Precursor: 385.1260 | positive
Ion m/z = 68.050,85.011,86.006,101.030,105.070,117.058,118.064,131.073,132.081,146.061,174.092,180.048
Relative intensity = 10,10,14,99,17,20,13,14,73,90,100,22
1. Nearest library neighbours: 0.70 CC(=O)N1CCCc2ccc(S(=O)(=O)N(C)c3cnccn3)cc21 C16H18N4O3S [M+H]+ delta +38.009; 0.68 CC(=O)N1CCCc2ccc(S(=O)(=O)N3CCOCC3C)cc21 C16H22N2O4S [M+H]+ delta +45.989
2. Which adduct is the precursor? [M+H]+
3. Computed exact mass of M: 384.1177
4. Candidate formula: C17H24N2O4S2
5. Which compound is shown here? 1-(7-{[3-(2-hydroxyethyl)thiomorpholin-4-yl]sulfonyl}-1,2,3,4-tetrahydroquinolin-1-yl)ethan-1-one
6. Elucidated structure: CC(=O)N1CCCc2ccc(S(=O)(=O)N3CCSCC3CCO)cc21
7. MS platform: Bruker timsTOF Pro 2
8. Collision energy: 60 eV
9. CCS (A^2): 181.6
